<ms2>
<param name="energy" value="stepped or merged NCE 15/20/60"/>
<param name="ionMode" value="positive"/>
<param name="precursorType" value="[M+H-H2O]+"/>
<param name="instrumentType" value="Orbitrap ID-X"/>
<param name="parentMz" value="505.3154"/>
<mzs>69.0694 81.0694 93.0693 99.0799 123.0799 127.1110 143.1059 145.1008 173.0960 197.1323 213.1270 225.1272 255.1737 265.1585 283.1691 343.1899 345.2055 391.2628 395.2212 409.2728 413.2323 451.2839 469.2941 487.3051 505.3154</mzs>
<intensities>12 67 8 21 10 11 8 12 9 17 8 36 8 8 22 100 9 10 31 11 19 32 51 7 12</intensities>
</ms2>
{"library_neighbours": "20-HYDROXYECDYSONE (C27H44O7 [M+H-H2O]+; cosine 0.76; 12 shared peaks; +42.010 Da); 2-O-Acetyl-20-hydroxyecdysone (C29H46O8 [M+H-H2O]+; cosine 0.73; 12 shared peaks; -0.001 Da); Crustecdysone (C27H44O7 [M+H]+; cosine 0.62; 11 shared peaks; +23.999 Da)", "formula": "C29H46O8", "class": "Lipids and lipid-like molecules / Steroids and steroid derivatives", "smiles": "C(CC(O)C(C)(O)C1CCC2(O)C3=CC(=O)C4CC(OC(C)=O)C(O)CC4(C)C3CCC12C)C(C)(C)O", "name": "3-O-Acetyl-20-hydroxyecdysone", "main_family": "Asteraceae"}
